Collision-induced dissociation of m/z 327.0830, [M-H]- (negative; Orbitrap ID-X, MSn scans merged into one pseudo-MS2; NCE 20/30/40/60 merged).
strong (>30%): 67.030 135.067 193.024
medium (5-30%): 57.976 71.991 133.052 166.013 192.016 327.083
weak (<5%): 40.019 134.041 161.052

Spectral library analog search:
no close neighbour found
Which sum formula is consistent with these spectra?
C15H13FN6S
Which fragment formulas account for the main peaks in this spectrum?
67.030 C3H3N2-
SMILES:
n1c(-c2ccc(F)cc2)cn2nc(NCCn3ccnc3)sc12
